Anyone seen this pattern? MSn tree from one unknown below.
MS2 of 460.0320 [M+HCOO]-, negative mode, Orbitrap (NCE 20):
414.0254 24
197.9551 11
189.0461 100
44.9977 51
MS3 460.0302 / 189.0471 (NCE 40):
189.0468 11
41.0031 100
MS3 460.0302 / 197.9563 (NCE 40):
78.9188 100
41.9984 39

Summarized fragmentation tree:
C20H16BrFN3O4-, minus C10H10BrNO3 gives C10H6FN2O-
C20H16BrFN3O4-, minus C13H11FN2O3 gives C7H5BrNO-
FORMULA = C19H15BrFN3O2
SMILES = O=C(NCCn1nc(-c2ccc(F)cc2)ccc1=O)c1cccc(Br)c1
